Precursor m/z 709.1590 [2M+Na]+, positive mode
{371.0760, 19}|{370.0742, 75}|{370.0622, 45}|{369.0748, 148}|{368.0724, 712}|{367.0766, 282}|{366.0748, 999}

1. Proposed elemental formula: C15H19Cl2N3O2
2. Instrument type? Bruker timsTOF Pro 2
3. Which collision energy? 20/40/60 eV combined
4. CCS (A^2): 252.2
